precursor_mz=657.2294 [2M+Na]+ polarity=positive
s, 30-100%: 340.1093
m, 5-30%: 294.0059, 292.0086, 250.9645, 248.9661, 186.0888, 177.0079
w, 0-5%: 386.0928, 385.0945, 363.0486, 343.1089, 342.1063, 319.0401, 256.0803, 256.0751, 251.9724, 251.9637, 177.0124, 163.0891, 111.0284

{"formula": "C16H19N3O2S", "precursor_ion": "C32H38N6NaO4S2+", "smiles": "Cc1nc(CNC(=O)N(Cc2cccc(O)c2)C2CC2)cs1", "instrument": "Bruker timsTOF Pro 2", "collision_energy": "60 eV", "ccs": "243.8"}
